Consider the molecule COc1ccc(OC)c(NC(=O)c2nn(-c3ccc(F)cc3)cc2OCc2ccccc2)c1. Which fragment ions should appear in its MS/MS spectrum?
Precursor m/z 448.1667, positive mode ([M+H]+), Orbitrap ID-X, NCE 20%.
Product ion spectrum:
91.0537; 85
205.0407; 100
223.0514; 66
244.1334; 24
269.1089; 73 = C16H14FN2O+
357.1131; 13
430.1582; 17 = C25H21FN3O3+
448.1689; 40 = C25H23FN3O4+
